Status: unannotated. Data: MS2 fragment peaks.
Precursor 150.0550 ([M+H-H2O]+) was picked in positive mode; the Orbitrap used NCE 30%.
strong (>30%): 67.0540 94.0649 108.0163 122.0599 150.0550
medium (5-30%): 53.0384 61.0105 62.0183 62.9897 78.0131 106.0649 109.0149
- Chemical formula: C8H9NO3
- What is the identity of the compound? pyridoxal
- Structural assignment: Cc1ncc(CO)c(C=O)c1O
- What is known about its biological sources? Homo sapiens
